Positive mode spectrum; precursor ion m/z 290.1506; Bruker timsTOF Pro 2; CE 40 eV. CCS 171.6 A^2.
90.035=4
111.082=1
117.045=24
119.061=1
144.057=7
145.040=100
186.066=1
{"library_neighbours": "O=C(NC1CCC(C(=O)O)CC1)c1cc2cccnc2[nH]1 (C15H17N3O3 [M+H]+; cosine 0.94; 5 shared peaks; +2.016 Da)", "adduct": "[M+H]+", "formula": "C15H19N3O3", "fragments": "145.040 C8H5N2O+; 144.057 C8H6N3+; 117.045 C7H5N2+; 90.035 C6H4N+", "rdbe": "8", "groups": "amide; alcohol; pyridine", "smiles": "C(CO)(CC1CCCO1)NC(=O)c1cc2cccnc2[nH]1"}
